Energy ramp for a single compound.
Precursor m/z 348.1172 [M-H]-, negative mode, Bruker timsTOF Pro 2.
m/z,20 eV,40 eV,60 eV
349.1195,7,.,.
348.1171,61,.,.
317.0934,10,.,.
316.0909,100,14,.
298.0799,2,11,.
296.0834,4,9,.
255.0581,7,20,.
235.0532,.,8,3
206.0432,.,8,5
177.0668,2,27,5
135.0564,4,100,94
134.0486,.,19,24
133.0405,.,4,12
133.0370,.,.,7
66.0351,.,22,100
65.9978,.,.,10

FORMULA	C17H17F2N3O3
SMILES	c1(F)cc(C(COC)NC(=O)c2cc(=O)[nH]c(C3CC3)n2)ccc1F
